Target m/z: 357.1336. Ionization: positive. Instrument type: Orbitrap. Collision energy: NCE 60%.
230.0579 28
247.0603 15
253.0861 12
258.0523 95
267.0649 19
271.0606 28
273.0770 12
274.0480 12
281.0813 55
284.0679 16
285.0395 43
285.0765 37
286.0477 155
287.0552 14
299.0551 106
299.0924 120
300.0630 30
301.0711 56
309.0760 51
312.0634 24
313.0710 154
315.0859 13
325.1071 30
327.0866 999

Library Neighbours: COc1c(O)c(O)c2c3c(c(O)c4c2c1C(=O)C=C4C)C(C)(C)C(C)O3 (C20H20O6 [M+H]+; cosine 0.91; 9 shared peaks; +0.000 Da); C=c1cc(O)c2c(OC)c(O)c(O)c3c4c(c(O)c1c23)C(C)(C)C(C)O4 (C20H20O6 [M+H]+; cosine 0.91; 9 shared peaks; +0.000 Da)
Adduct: [M+H]+
Formula: C20H20O6
Fragments: 327.0866 C18H15O6+, 313.0710 C17H13O6+, 286.0477 C15H10O6+
Class: Benzenoids > Phenalenes > Phenalenones
Smiles: COC1=C(O)c2c(O)c3c(c4c(C)cc(O)c(c24)C1=O)OC(C)C3(C)C
Name: (+/-)-Deoxyherqueinone
